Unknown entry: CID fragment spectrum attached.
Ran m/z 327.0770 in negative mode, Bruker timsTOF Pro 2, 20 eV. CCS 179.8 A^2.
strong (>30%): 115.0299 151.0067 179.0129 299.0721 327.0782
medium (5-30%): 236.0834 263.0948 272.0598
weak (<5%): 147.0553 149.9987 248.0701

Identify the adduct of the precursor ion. [M-H]-. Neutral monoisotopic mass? 328.0839. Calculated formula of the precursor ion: C15H12ClN6O-. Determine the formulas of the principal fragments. 179.0129 C7H4ClN4-, 115.0299 C7H3N2-. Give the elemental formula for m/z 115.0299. C7H3N2-. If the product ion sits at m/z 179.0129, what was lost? C8H8N2O. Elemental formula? C15H13ClN6O. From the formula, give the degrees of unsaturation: 12. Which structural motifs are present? amide, benzene ring, pyridine, aryl chloride. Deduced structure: Cc1ccc(NC(=O)c2ccc(-n3cnnn3)cc2Cl)c(C)n1. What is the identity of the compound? 2-chloro-N-(2,6-dimethylpyridin-3-yl)-4-(1H-1,2,3,4-tetrazol-1-yl)benzamide.
